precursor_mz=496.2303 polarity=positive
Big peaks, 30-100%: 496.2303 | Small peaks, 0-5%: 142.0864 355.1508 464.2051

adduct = [M+H]+
candidate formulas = C24H29N7O5 (0.0 ppm), C23H37Cl2F2N3O2 (-0.1 ppm), C15H35ClFN7O8 (+2.1 ppm); 113 CHNOPSFCl formulas within 5 ppm
formula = C24H29N7O5
smiles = COC(=O)Nc1ccc(-c2nc(N3CCOCC3)c3cnn(C4CCN(C(=O)OC)CC4)c3n2)cc1
instrument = Orbitrap ID-X
collision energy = NCE 20%
